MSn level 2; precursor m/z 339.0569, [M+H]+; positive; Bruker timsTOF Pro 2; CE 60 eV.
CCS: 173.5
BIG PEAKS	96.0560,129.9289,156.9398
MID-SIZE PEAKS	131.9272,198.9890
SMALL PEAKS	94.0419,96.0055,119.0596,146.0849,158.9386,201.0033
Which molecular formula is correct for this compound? C12H15BrN6O
Fragment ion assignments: 198.9890 C7H8BrN2+, 156.9398 C4H2BrN2+, 119.0596 C7H7N2+, 96.0560 C4H6N3+
Functional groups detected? amide, pyrimidine, aryl bromide
What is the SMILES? CC(C)c1ncc(Br)c(C(=O)NC(C)c2nc[nH]n2)n1
Name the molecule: 5-bromo-2-(propan-2-yl)-N-[1-(1H-1,2,4-triazol-3-yl)ethyl]pyrimidine-4-carboxamide
